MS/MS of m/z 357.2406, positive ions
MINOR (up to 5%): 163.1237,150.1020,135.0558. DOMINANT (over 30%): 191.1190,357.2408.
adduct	[M+H]+
neutral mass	356.2325
formula	C19H28N6O
precursor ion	C19H29N6O+
rdbe	9
name	5-cyclopropyl-N-[1-(1-methyl-1H-pyrazol-4-yl)pyrrolidin-3-yl]-1-(2-methylpropyl)-1H-pyrazole-4-carboxamide
smiles	CC(C)Cn1ncc(C(=O)NC2CCN(c3cnn(C)c3)C2)c1C1CC1
instrument	Bruker timsTOF Pro 2
collision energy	20 eV
ccs	195.4
